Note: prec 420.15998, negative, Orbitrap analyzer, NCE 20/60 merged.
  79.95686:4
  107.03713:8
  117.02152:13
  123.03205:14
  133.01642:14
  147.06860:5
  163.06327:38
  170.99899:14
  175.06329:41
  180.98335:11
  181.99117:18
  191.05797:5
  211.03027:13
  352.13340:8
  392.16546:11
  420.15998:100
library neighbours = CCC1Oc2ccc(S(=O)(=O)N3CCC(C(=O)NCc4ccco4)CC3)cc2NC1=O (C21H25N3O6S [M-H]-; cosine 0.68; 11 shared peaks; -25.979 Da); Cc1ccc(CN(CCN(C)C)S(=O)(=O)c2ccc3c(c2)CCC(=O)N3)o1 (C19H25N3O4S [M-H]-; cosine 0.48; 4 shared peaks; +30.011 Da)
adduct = [M-H]-
neutral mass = 421.1671
candidate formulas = C15H26Cl2FN9 (+0.1 ppm), C20H27N3O5S (+0.3 ppm), C15H30F2NO8P (-1.1 ppm), C25H24FNO4 (-4.0 ppm); 72 CHNOPSFCl formulas within 5 ppm
formula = C20H27N3O5S
fragments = 181.99117 C7H4NO3S-; 180.98335 C7H3NO3S-; 175.06329 C10H9NO2-; 170.99899 C6H5NO3S-; 163.06327 C9H9NO2-; 133.01642 C7H3NO2-; 117.02152 C7H3NO-; 107.03713 C6H5NO-
smiles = CCC1Oc2ccc(S(=O)(=O)N3CCC(C(=O)N4CCCC4)CC3)cc2NC1=O
name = 2-ETHYL-6-{[4-(PYRROLIDINE-1-CARBONYL)PIPERIDIN-1-YL]SULFONYL}-3,4-DIHYDRO-2H-1,4-BENZOXAZIN-3-ONE
